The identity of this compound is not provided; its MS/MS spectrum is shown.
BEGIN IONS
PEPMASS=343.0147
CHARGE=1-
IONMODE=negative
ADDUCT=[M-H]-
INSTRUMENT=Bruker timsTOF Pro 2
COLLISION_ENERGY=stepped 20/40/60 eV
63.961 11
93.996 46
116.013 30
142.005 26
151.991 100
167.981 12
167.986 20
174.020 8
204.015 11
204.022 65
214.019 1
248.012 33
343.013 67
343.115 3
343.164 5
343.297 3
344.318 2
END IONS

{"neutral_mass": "344.0234", "formula": "C13H13ClN2O5S", "rdbe": "8", "smiles": "CNS(=O)(=O)c1cc(C(=O)Nc2ccc(Cl)cc2O)c(C)o1"}
